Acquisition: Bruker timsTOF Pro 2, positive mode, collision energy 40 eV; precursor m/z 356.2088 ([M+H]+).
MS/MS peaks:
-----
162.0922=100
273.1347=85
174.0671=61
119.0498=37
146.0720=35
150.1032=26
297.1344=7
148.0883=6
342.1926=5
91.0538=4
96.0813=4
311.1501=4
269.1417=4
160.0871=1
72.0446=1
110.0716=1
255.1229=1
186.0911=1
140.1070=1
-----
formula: C19H25N5O2
smiles: O=C1C(NC(=O)c2ccccc2CN(C)C)CCCN1c1ccn(C)n1
